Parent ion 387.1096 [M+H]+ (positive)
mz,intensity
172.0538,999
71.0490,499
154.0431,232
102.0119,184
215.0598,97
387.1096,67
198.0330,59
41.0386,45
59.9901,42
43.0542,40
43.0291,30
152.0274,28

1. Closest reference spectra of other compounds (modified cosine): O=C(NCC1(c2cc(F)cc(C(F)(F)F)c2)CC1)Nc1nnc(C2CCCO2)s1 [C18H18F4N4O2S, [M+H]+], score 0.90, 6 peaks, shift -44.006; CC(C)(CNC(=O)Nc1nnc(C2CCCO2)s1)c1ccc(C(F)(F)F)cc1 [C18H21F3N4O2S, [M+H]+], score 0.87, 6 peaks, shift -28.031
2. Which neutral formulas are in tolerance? C16H17F3N4O2S (-0.3 ppm), C11H21ClFN6O4P (-2.9 ppm), C11H21F3O11 (-3.3 ppm); 83 CHNOPSFCl formulas within 5 ppm
3. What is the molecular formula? C16H17F3N4O2S
4. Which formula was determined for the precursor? C16H18F3N4O2S+
5. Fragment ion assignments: 172.0538 C6H10N3OS+; 154.0431 C6H8N3S+; 71.0490 C4H7O+
6. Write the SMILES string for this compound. CC(NC(=O)Nc1nnc(C2CCCO2)s1)c1cccc(C(F)(F)F)c1
7. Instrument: Orbitrap ID-X, MSn scans merged into one pseudo-MS2
8. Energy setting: merged NCE 20/30/40/60
